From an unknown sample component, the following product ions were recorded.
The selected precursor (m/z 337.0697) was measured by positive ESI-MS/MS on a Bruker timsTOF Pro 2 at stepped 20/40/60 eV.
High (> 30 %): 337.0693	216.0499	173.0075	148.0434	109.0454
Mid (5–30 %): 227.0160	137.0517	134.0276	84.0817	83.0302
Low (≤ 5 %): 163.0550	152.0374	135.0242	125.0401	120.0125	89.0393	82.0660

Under [M+H]+, neutral M equals 337.0697 - 1.0073 = 336.0624 Da.
Elemental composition C12H17FN2O4S2 (+3.1 ppm, RDBE 5), picked from 116 formulas within 10 ppm.
Observed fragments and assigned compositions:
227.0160 C5H11N2O4S2+, loss of C7H7F
216.0499 C9H11FNO2S+, loss of C3H7NO2S
173.0075 C7H6FO2S+, loss of C5H12N2O2S
148.0434 C5H10NO2S+, loss of C7H8FNO2S
134.0276 C4H8NO2S+, loss of C8H10FNO2S
120.0125 C3H6NO2S+, loss of C9H12FNO2S
109.0454 C7H6F+, loss of C5H12N2O4S2; fluorobenzyl
84.0817 C5H10N+, loss of C7H8FNO4S2
Suggested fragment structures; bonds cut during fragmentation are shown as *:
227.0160 *S(=O)(=O)NCCN1CCCS1(=O)=O
216.0499 *CCNS(=O)(=O)c1c(C)cccc1F
173.0075 *S(=O)(=O)c1c(C)cccc1F
148.0434 *CCN1CCCS1(=O)=O
Annotation: N1(CCNS(=O)(=O)c2c(C)cccc2F)CCCS1(=O)=O, C12H17FN2O4S2
